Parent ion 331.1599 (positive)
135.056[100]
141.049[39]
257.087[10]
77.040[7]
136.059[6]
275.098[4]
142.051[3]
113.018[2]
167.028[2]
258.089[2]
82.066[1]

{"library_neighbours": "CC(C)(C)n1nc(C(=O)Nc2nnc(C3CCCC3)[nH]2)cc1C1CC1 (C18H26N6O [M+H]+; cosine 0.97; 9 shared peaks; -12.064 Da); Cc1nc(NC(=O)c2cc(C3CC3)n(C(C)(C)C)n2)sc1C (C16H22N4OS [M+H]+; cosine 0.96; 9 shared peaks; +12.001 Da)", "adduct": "[M+H]+", "neutral_mass": "330.1514", "candidate_formulas": "C17H22N4OS (+3.6 ppm), C12H22F4N4S (+7.6 ppm), C9H21ClF2N8O (+9.5 ppm); 43 CHNOPSFCl formulas within 10 ppm", "formula": "C17H22N4OS", "precursor_ion": "C17H23N4OS+", "fragments": "275.098 C13H15N4OS+, 257.087 C13H13N4S+, 141.049 C6H9N2S+, 135.056 C7H7N2O+", "groups": "amide; pyrazole; thiazole", "smiles": "CC(C)(C)n1nc(C2CC2)cc1C(=O)Nc1nc(C2CC2)cs1", "instrument": "Bruker timsTOF Pro 2", "collision_energy": "40 eV", "ccs": "188.3"}
